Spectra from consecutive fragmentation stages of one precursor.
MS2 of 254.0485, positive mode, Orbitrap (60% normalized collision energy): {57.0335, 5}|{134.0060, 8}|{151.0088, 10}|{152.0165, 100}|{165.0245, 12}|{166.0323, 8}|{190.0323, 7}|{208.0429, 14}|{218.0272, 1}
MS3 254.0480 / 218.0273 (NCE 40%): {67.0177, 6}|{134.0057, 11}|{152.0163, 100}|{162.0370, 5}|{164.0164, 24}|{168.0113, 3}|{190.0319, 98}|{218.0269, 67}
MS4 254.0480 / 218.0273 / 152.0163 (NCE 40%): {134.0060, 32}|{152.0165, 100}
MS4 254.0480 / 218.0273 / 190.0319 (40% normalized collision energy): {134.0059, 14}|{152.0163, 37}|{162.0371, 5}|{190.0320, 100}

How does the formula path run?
C11H12NO4S+, minus H4O2 gives C11H8NO2S+, minus C4H2O gives C7H6NOS+
C11H12NO4S+, minus H4O2 gives C11H8NO2S+, minus CO gives C10H8NOS+
1. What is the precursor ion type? [M+H]+
2. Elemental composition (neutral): C11H11NO4S
3. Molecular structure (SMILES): CC(O)(Cn1ccc2sccc2c1=O)C(=O)O
